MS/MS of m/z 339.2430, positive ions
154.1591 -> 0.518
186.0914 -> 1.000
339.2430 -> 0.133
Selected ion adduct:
[M+H]+
Anyone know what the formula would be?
C22H30N2O
Precursor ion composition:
C22H31N2O+
To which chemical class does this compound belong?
Quinolines and derivatives
Please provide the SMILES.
Cc1[nH]c2c(C)cccc2c(=O)c1CN1CC2(C)CC1CC(C)(C)C2
Instrument:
Orbitrap ID-X
Which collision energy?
NCE 30
